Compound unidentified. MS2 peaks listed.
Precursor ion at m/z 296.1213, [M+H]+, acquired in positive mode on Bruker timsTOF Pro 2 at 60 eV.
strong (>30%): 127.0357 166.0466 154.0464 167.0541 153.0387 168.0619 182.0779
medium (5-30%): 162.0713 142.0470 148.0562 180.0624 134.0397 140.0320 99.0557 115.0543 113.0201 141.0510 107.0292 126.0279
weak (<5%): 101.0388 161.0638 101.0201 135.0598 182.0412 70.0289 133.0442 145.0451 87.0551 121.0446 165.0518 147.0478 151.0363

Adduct [M+H]+ -> M = 296.1213 - 1.0073 = 295.1140 Da
Elemental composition C14H15F2N3O2 (+2.7 ppm, RDBE 8), picked from 28 formulas within 10 ppm.
The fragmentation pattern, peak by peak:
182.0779 C10H10F2N+, loss of C4H6N2O2
168.0619 C9H8F2N+, loss of C5H8N2O2
167.0541 C9H7F2N+, loss of C5H9N2O2
166.0466 C9H6F2N+, loss of C5H10N2O2
154.0464 C8H6F2N+, loss of C6H10N2O2
153.0387 C8H5F2N+, loss of C6H11N2O2
127.0357 C7H5F2+, loss of C7H11N3O2
Bond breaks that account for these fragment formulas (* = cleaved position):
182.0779 *CN1CCCc2cc(F)c(F)cc21
168.0619 *N1CCCc2cc(F)c(F)cc21
167.0541 *N1CCCc2cc(F)c(F)cc21
166.0466 *N1CCCc2cc(F)c(F)cc21
Our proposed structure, O=C(CN1CCCc2cc(F)c(F)cc21)N1CCNC1=O, matches the formula C14H15F2N3O2.
